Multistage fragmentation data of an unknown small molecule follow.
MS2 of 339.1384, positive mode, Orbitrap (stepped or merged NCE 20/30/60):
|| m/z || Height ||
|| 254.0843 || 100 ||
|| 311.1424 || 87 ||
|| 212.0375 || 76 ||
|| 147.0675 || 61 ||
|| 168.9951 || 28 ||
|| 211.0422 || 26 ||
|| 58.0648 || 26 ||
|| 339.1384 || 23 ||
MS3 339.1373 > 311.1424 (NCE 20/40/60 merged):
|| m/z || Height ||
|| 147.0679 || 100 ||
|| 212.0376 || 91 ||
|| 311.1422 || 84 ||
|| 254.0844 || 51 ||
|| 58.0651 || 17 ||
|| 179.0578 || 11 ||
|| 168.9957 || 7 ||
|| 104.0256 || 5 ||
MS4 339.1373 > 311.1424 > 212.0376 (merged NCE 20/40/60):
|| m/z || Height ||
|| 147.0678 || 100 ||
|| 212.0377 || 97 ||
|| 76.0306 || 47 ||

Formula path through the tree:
C16H23N2O4S+ -(CO)-> C15H23N2O3S+ -(C6H13N)-> C9H10NO3S+
Question: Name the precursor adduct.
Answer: [M+H]+
Question: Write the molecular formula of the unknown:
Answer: C16H22N2O4S
Question: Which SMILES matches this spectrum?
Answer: CC(C)S(=O)(=O)c1cccc(C(=O)N2CCNC(=O)C2(C)C)c1
